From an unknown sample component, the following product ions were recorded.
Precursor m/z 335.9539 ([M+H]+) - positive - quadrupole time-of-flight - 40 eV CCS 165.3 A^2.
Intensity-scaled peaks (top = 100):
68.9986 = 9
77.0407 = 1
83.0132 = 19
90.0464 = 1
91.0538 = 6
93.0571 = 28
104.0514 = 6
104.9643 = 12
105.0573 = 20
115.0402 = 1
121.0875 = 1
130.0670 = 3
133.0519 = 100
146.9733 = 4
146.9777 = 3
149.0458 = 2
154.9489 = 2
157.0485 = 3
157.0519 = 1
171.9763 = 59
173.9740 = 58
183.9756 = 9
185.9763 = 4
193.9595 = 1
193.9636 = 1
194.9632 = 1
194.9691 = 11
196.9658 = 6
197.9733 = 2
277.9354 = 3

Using [M+H]+, the arithmetic 335.9539 - 1.0073 gives 334.9466 Da for M.
The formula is C10H10BrNO5S (+0.9 ppm, RDBE 6).
Observed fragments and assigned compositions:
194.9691 C8H6BrN+, loss of C2H5O5S
183.9756 C7H7BrN+, loss of C3H4O5S
171.9763 C6H7BrN+, loss of C4H4O5S
146.9733 C4H3O4S+, loss of C6H8BrNO
133.0519 C8H7NO+, loss of C2H4BrO4S
105.0573 C7H7N+, loss of C3H4BrO5S
104.9643 C2HO3S+, loss of C8H10BrNO2
93.0571 C6H7N+, loss of C4H4BrO5S
Fragment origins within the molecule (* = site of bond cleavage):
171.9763 *Nc1ccc(Br)cc1
146.9733 *C(=O)CS(=O)(=O)CC(*)=O
133.0519 *CC(=O)Nc1ccc(*)cc1
93.0571 *Nc1ccc(*)cc1
Assigned: 2-{[(4-bromophenyl)carbamoyl]methanesulfonyl}acetic acid / C10H10BrNO5S / O=C(O)CS(=O)(=O)CC(=O)Nc1ccc(Br)cc1
